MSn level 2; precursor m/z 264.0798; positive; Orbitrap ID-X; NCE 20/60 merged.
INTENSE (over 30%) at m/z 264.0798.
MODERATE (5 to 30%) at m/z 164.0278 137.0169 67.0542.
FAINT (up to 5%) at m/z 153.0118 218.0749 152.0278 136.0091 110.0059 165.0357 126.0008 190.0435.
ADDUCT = [M+H]+
NEUTRAL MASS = 263.0728
PRECURSOR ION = C12H14N3O2S+
FRAGMENTS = 164.0278 C7H6N3S+, 137.0169 C6H5N2S+, 67.0542 C5H7+
FORMULA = C12H13N3O2S
RDBE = 8
GROUPS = carboxylic acid; aniline nitrogen; piperidine; thiophene; pyrimidine
SMILES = O=C(O)C1CCCN(c2ncnc3sccc23)C1
